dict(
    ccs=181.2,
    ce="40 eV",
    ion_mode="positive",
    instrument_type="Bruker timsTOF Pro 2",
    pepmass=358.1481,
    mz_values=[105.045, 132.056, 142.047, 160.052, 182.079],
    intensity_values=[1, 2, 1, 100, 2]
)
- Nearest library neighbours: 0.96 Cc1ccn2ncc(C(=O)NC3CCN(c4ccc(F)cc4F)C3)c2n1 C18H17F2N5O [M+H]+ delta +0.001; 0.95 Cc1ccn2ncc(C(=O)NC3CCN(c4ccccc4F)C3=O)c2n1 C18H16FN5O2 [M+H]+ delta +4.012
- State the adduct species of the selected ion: [M+H]+
- Formula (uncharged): C18H17F2N5O
- Molecular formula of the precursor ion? C18H18F2N5O+
- Peak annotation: 160.052 C8H6N3O+
- Total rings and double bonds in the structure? 12
- Which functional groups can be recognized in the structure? amide; aniline nitrogen; benzene ring; pyrrolidine; pyrazole; pyrimidine; aryl fluoride
- Annotation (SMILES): C1CN(c2c(F)cccc2F)CC1NC(=O)c1cnn2ccc(C)nc12
- So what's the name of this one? N-[1-(2,6-difluorophenyl)pyrrolidin-3-yl]-5-methylpyrazolo[1,5-a]pyrimidine-3-carboxamide
